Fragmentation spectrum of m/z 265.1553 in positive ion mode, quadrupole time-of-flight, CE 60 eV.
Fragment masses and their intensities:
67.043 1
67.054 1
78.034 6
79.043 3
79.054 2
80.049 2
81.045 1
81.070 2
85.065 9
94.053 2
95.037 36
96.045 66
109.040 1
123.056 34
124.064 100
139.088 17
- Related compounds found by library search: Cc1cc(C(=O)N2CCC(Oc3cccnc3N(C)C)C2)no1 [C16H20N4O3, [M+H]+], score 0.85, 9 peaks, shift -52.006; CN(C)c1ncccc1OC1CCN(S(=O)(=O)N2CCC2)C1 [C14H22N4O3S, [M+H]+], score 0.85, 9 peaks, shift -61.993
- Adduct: [M+H]+
- Neutral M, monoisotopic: 264.1474
- What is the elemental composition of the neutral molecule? C14H20N2O3
- Fragment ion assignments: 124.064 C6H8N2O+; 96.045 C5H6NO+; 95.037 C5H5NO+
- How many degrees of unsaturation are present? 6
- Functional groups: amide, methoxy, pyridine
- Suggested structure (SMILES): COc1cccnc1N(C)C(=O)CC1CCCCO1
- Identify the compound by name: N-(3-methoxypyridin-2-yl)-N-methyl-2-(oxan-2-yl)acetamide
